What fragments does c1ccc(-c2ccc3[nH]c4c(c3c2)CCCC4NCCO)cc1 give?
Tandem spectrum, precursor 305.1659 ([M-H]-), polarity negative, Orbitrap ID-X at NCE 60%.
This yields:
large [>30%]: 244.1124 [C18H14N-]
medium [5-30%]: 242.0968 [C18H12N-] 218.0970 [C16H12N-]
small [<5%]: 261.1392 [C18H17N2-] 259.1235 [C18H15N2-] 247.1231 [C17H15N2-] 246.1278 [C18H16N-] 245.1200 [C18H15N-] 231.0921 [C16H11N2-] 206.0970 [C15H12N-]
